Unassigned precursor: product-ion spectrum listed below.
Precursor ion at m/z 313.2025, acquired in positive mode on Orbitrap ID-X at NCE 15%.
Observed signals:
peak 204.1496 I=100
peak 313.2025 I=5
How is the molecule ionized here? [M+H]+. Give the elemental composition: C18H24N4O. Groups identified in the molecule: pyridine, piperidine, pyrimidine. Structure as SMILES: Cc1cc(C)nc(N2CCC(COc3ncccc3C)CC2)n1.
